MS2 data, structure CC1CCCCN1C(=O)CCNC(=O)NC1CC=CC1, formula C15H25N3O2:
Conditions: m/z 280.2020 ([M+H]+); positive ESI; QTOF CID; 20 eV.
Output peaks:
171.150	999
197.129	739
154.123	146
84.081	73
181.098	63
280.202	53
100.112	48
CCS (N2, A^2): 172.0
